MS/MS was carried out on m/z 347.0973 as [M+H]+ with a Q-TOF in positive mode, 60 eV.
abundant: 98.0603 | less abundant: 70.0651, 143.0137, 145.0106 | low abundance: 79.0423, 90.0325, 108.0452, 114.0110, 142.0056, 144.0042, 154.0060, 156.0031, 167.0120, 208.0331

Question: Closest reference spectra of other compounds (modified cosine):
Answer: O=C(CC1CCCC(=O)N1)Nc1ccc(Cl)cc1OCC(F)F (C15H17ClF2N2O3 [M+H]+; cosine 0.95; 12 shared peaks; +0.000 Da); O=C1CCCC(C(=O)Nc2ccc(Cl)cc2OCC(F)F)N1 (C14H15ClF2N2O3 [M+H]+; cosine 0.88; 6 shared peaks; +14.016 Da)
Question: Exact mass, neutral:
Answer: 346.0896
Question: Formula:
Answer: C15H17ClF2N2O3
Question: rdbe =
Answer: 7
Question: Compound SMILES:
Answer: O=C(CC1CCCC(=O)N1)Nc1cccc(Cl)c1OCC(F)F
